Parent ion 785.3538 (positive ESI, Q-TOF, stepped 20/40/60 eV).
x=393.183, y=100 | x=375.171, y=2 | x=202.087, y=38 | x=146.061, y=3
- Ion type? [2M+H]+
- Mass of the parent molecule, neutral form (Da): 392.1736
- what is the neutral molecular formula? C23H24N2O4
- Which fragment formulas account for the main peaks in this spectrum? 393.183 C23H25N2O4+, 202.087 C12H12NO2+
- Does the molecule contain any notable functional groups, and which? carboxylic acid; amide; benzene ring; pyrrolidine
- Write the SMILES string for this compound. CCC(=O)N1CCc2cc(C(=O)N3CC(C(=O)O)C(c4ccccc4)C3)ccc21
